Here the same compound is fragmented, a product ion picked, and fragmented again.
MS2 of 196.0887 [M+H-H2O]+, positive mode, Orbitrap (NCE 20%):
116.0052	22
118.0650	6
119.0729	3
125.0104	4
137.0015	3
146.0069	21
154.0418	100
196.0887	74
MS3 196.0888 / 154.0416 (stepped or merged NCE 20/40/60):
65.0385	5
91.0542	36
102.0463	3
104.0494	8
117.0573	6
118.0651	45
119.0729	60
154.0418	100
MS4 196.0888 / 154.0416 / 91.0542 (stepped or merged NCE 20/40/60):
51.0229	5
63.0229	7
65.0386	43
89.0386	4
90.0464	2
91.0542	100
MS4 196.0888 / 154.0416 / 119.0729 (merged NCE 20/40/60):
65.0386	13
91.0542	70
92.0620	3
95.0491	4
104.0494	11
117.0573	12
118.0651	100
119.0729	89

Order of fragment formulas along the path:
C11H15ClN+, minus C3H6 gives C8H9ClN+, minus CH2ClN gives C7H7+
C11H15ClN+, minus C3H6 gives C8H9ClN+, minus Cl gives C8H9N+
Neutral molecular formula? C11H16ClNO. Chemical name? Clorprenaline. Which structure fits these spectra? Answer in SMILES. c1cccc(Cl)c1C(O)CNC(C)C.
